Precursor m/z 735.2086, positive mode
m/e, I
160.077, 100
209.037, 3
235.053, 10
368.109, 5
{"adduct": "[2M+H]+", "formula": "C19H17N3O3S", "fragments": "235.053 C11H11N2O2S+; 160.077 C10H10NO+", "groups": "amide; lactam; benzene ring; thiophene", "smiles": "Cc1oc(-c2cccs2)nc1C(=O)NC(C)c1ccc2c(c1)CC(=O)N2", "name": "5-methyl-N-[1-(2-oxo-2,3-dihydro-1H-indol-5-yl)ethyl]-2-(thiophen-2-yl)-1,3-oxazole-4-carboxamide", "instrument": "Bruker timsTOF Pro 2", "collision_energy": "40 eV", "ccs": "277.0"}
